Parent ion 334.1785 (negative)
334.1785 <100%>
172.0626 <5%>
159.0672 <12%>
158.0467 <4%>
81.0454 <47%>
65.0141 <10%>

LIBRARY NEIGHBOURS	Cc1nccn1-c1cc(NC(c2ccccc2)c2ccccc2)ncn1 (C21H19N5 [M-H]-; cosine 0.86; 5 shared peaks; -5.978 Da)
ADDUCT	[M-H]-
CANDIDATE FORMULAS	C18H21N7 (-0.2 ppm), C10H22F5N7 (+0.3 ppm), C15H30NO5P (-1.1 ppm), C10H25N9O2S (+1.7 ppm), C17H25F4NO (-4.3 ppm); 13 CHNOPSFCl formulas within 5 ppm
FORMULA	C18H21N7
PRECURSOR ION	C18H20N7-
FRAGMENTS	172.0626 C8H6N5-, 159.0672 C8H7N4-, 158.0467 C7H4N5-, 81.0454 C4H5N2-, 65.0141 C3HN2-
SMILES	Cc1nccn1-c1cc(NCc2ccnc(N3CCCC3)c2)ncn1
INSTRUMENT	Orbitrap ID-X
COLLISION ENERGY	NCE 20/60 merged
